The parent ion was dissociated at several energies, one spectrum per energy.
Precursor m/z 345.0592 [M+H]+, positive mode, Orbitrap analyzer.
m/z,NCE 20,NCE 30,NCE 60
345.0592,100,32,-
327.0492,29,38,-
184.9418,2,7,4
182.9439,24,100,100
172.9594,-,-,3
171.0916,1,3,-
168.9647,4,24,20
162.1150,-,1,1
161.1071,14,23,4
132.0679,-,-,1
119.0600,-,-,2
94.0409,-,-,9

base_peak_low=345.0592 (C17H18BrN2O+); base_peak_high=182.9439 (C7H4BrO+)
Formula	C17H17BrN2O
Smiles	O=C(Nc1ccccc1N1CCCC1)c1ccccc1Br
